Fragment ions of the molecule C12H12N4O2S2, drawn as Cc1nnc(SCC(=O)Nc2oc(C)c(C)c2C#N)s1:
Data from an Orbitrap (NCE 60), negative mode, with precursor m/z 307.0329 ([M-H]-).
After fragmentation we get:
mz,intensity,formula
160.0508,18,
152.0168,4,C7H6NOS-
130.9736,48,
89.9472,5,
57.9751,100,CNS-
